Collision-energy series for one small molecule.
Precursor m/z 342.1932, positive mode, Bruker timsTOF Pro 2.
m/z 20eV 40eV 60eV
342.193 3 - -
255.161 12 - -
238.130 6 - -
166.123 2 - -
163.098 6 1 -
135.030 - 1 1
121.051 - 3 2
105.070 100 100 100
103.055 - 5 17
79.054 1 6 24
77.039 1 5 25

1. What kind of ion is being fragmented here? [M+H]+
2. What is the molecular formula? C18H23N5O2
3. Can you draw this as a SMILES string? Cc1ccc(CN(CCO)C(=O)Nc2nn(C(C)C)cc2C#N)cc1
